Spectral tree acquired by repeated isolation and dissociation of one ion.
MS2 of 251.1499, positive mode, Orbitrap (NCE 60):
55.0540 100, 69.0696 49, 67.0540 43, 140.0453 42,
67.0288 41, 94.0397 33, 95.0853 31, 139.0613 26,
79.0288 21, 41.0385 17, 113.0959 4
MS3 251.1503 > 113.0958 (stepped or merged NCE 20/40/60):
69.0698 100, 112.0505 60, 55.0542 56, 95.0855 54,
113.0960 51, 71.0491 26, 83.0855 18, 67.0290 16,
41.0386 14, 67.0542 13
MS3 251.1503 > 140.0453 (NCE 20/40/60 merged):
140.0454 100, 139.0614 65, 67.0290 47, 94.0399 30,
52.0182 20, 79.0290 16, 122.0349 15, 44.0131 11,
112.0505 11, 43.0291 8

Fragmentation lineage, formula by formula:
C12H19N4O2+ -(C5H6N4O)-> C7H13O+
So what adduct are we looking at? [M+H]+
Chemical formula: C12H18N4O2
Annotated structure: CC(Nc1ccc(C(N)=O)nn1)C1CCOCC1
